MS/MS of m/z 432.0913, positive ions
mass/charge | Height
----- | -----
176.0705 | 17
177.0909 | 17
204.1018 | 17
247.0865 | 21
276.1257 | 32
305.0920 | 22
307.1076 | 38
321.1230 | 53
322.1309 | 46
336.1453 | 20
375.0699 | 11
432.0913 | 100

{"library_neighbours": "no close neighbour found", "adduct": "[M+H]+", "formula": "C20H22BrN3O3", "fragments": "336.1453 C20H20N2O3+, 322.1309 C19H18N2O3+, 321.1230 C19H17N2O3+, 307.1076 C18H15N2O3+, 305.0920 C18H13N2O3+, 276.1257 C18H16N2O+, 204.1018 C12H14NO2+, 176.0705 C10H10NO2+", "smiles": "CNC(=O)N1N=C(c2ccc(Br)cc2)c2cc(OC)c(OC)cc2CC1C", "instrument": "Orbitrap ID-X, MSn scans merged into one pseudo-MS2", "collision_energy": "stepped or merged NCE 20/30/40/60"}
